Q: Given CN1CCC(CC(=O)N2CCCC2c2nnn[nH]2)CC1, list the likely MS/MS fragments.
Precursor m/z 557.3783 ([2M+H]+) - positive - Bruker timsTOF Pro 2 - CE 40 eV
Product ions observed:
strong (>30%): 279.192
medium (5-30%): 96.081 140.109
weak (<5%): 194.129 251.188
CCS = 275.4
